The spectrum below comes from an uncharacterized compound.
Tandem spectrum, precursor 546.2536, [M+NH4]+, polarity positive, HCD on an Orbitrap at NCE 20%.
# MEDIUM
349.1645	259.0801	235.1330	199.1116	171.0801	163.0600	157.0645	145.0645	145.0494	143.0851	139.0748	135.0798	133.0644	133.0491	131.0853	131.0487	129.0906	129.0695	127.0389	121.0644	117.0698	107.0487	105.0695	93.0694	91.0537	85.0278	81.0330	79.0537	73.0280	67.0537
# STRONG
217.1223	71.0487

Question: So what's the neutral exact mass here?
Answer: 528.2207
Question: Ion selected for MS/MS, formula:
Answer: C25H40NO12+
Question: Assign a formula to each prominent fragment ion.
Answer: 349.1645 C19H25O6+; 235.1330 C14H19O3+; 217.1223 C14H17O2+; 133.0491 C5H9O4+; 129.0695 C10H9+; 107.0487 C7H7O+; 93.0694 C7H9+; 71.0487 C4H7O+
Question: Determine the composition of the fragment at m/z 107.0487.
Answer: C7H7O+
Question: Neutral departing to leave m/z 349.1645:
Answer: C6H15NO6
Question: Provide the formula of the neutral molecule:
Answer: C25H36O12
Question: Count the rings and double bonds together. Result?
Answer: 8
Question: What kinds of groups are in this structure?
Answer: alcohol, glycoside, alkyne
Question: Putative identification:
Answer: Coreoside b
Question: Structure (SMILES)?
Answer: OCC=CC#CC#CC=CCCC(CCO)OC1OC(CO)C(O)C(O)C1OC1OCC(O)C(O)C1O
